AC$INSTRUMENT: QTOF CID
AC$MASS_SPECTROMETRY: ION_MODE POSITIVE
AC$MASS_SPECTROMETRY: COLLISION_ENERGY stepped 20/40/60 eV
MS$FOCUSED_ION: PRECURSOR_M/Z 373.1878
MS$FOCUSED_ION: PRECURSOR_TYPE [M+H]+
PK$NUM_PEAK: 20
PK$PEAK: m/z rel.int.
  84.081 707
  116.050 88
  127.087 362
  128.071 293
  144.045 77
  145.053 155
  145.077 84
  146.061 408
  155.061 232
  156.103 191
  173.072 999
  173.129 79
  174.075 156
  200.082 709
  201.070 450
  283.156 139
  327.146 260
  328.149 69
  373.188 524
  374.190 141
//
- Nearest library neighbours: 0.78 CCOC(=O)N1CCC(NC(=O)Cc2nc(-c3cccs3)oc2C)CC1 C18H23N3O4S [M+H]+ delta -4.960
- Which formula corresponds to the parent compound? C19H24N4O4
- What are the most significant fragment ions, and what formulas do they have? 327.146 C17H19N4O3+; 200.082 C11H10N3O+; 173.072 C10H9N2O+; 156.103 C8H14NO2+; 155.061 C10H7N2+; 128.071 C6H10NO2+; 127.087 C6H11N2O+; 84.081 C5H10N+
- Annotated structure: O=C(OCC)N1CCC(NC(=O)Cc2nn(C)c(=O)c3ccccc23)CC1
